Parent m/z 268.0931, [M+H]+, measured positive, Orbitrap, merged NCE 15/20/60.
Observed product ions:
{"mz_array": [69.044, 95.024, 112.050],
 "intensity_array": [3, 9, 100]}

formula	C11H13N3O5
fragments	112.050 C4H6N3O+; 95.024 C4H3N2O+; 69.044 C3H5N2+
smiles	C#CC1(O)C(CO)OC(n2ccc(N)nc2=O)C1O
name	ethynylcytidine
